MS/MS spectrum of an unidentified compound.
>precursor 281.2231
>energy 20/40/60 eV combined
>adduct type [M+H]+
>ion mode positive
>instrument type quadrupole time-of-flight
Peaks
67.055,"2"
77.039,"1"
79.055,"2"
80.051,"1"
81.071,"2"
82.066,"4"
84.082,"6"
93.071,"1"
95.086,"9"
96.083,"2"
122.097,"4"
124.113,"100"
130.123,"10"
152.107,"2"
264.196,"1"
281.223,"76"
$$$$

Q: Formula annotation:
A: C16H28N2O2
Q: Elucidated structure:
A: CCOC1CCCN(C(=O)C23CCCCC2NCC3)C1
